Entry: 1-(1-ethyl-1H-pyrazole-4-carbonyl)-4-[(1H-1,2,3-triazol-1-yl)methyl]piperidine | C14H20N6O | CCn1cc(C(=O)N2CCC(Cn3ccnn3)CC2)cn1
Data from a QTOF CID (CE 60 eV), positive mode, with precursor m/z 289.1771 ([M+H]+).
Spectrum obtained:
≤ 5 %: 68.014 | 5–30 %: 123.056 | > 30 %: 95.025
Ion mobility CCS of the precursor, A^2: 167.0
